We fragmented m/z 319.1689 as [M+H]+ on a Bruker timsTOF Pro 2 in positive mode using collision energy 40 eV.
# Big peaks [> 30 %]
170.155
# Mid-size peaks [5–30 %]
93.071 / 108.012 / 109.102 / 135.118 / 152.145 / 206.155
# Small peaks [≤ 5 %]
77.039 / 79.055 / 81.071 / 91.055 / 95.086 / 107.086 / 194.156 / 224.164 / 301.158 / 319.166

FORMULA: C14H26N2O4S
SMILES: CS(=O)(=O)NCCC(=O)N1CC2(CCCC2)CCC1CO
